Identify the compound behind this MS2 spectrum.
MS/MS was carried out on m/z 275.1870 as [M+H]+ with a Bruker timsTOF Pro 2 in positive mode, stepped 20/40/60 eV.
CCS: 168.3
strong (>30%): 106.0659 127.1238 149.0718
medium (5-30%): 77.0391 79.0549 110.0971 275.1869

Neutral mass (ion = [M+H]+): 275.1870 - 1.0073 = 274.1797 Da.
Exam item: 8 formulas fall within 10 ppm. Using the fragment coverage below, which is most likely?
C15H22N4O +1.3 ppm, 100%
C12H23FN4O2 -2.8 ppm, 22%
C13H27N2O2P -4.7 ppm, 22%
C8H19FN10 +6.9 ppm, 57%
m/z 149.0718 unexplained by C8H19FN10; explained by C15H22N4O as C8H9N2O+.
On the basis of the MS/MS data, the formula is C15H22N4O (+1.3 ppm; 7 rings and double bonds).
How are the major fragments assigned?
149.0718 C8H9N2O+, loss of C7H14N2
127.1238 C7H15N2+, loss of C8H8N2O
110.0971 C7H12N+, loss of C8H11N3O
106.0659 C7H8N+, loss of C8H15N3O
79.0549 C6H7+, loss of C9H16N4O
77.0391 C6H5+, loss of C9H18N4O
Substructures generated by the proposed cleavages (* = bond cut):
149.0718 *C(=O)NCc1cccc(C)n1
127.1238 *N1CC(N)C2(CCC2)C1
106.0659 *Cc1cccc(C)n1
Verdict: Cc1cccc(CNC(=O)N2CC(N)C3(CCC3)C2)n1 (formula C15H22N4O).
